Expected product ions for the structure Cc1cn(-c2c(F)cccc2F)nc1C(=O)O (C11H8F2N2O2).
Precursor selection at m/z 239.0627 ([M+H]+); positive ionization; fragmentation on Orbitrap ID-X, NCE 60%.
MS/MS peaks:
# intense [30-100%]
54.0336 / 140.0303
# moderate [5-30%]
138.0348 / 146.0398 / 166.0461 / 173.0508 / 239.0624
